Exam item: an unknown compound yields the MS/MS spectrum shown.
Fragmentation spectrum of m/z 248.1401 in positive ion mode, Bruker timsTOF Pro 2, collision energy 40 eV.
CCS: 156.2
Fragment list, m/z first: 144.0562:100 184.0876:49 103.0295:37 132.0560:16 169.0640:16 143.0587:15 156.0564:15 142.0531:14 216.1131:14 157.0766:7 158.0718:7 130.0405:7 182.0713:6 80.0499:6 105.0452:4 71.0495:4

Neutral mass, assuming [M+H]+: 248.1401 - 1.0073 = 247.1328 Da.
We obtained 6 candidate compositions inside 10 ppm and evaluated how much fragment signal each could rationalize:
C10H18FN3O3 -1.6 ppm, 8%
C13H17N3O2 +3.0 ppm, 68%
C11H22NO3P -3.7 ppm, 8%
C8H18ClN7 +6.5 ppm, 2%
C8H17F4N3O +8.3 ppm, 27%
Note: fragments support C13H17N3O2 best. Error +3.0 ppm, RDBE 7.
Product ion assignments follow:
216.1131 C12H14N3O+, loss of methanol (CH4O)
184.0876 C11H10N3+, loss of C2H8O2
156.0564 C9H6N3+, loss of C4H12O2
144.0562 C8H6N3+, loss of C5H12O2
142.0531 C9H6N2+, loss of C4H12NO2
132.0560 C7H6N3+, loss of C6H12O2
103.0295 C6H3N2+, loss of C7H15NO2
Fragment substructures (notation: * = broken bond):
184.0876 *CC1CC(*)CN1c1cc(C#N)ccn1
132.0560 *CN(*)c1cc(C#N)ccn1
103.0295 *c1cc(C#N)ccn1
Result: 2-[(2S,4R)-4-methoxy-2-(methoxymethyl)pyrrolidin-1-yl]pyridine-4-carbonitrile | C13H17N3O2 | COCC1CC(OC)CN1c1cc(C#N)ccn1
